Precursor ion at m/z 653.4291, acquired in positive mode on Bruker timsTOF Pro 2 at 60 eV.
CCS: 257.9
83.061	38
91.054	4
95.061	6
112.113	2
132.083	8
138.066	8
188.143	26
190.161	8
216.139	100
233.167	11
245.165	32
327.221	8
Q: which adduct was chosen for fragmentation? [2M+H]+
Which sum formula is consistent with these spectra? C19H26N4O
Any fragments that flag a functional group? 91.054 = benzyl/tropylium
SMILES: Cc1n[nH]cc1CNC(=O)N1CCC(C)(C)C(c2ccccc2)C1
